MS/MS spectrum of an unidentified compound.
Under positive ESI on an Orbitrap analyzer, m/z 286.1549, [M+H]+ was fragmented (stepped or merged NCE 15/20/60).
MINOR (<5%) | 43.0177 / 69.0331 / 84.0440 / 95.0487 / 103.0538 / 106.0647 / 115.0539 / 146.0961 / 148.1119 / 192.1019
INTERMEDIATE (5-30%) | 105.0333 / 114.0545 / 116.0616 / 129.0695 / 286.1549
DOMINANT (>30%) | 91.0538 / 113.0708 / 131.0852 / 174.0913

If [M+H]+ is correct, the neutral compound is 286.1549 - 1.0073 = 285.1476 Da.
11 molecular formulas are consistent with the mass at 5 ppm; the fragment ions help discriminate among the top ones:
C16H19N3O2 -0.4 ppm, 100%
C7H21FN7O2P -0.8 ppm, 77%
C11H20ClN7 +2.6 ppm, 58%
C13H20FN3O3 -4.4 ppm, 80%
Chosen: C16H19N3O2. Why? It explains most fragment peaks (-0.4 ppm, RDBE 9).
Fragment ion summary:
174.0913 C11H12NO+, loss of C5H8N2O
131.0852 C10H11+, loss of C6H9N3O2
129.0695 C10H9+, loss of C6H11N3O2
113.0708 C5H9N2O+, loss of C11H11NO
91.0538 C7H7+, loss of C9H13N3O2; benzyl/tropylium
What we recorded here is N-[(5-methyl-1,2-oxazol-3-yl)methyl]-2-phenylpyrrolidine-1-carboxamide, with formula C16H19N3O2 and SMILES C1CCN(C(=O)NCc2cc(C)on2)C1c1ccccc1.
